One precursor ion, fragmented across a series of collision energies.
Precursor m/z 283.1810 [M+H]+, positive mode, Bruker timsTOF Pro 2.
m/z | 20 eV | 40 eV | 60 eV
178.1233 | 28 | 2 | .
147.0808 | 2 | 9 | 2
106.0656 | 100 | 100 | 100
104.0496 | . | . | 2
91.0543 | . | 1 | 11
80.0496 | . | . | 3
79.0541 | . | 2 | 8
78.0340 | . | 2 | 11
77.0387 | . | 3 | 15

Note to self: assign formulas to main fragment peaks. 178.1233 C11H16NO+; 106.0656 C7H8N+; 91.0543 C7H7+; 78.0340 C5H4N+; 77.0387 C6H5+
Which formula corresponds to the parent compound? C18H22N2O
2D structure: CCCc1ccc(C(=O)N(C)CCc2ccncc2)cc1
